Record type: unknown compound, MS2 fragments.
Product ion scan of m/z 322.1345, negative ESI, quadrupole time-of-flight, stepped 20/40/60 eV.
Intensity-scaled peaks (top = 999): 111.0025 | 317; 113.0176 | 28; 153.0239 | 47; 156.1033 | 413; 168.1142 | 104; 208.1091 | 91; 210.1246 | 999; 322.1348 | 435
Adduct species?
[M-H]-
Identify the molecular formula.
C14H21N5O2S
Detected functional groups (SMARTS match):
amide; aniline nitrogen; morpholine; imidazole
2D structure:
N1(C(=O)CCNc2nn3cc(C)nc3s2)CC(C)OC(C)C1
Compound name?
1-(2,6-dimethylmorpholin-4-yl)-3-({6-methylimidazo[2,1-b][1,3,4]thiadiazol-2-yl}amino)propan-1-one
